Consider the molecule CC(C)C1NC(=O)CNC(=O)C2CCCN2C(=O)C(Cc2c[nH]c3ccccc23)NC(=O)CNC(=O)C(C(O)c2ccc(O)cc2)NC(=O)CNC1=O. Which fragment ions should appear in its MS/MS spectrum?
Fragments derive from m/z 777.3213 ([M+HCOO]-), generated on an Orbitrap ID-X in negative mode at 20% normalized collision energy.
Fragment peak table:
Abundant, > 30 % | 609.2770,121.0289 [C7H5O2-]
Less abundant, 5–30 % | 480.2190,326.1440
